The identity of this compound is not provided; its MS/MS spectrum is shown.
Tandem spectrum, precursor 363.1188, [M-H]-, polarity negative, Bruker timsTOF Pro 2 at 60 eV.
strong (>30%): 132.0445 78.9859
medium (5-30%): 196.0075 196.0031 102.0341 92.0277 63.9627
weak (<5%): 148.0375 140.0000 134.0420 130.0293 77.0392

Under [M-H]-, neutral M equals 363.1188 + 1.0073 = 364.1261 Da.
formula_candidates=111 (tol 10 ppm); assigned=C18H21FN2O3S; error=+1.1 ppm; rdbe=9
Which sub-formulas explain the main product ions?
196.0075 C8H6NO3S-, loss of C10H14FN
132.0445 C8H6NO-, loss of C10H14FNO2S
102.0341 C7H4N-, loss of C11H16FNO3S
78.9859 CH3O2S-, loss of C17H17FN2O
63.9627 O2S-, loss of C18H20FN2O
Which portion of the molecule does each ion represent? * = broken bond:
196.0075 *NC(=O)c1cccc(S(C)(=O)=O)c1
132.0445 *CNC(=O)c1cccc(*)c1
78.9859 *S(C)(=O)=O
The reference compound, CN(C)C(CNC(=O)c1cccc(S(C)(=O)=O)c1)c1cccc(F)c1, has the formula C18H21FN2O3S.
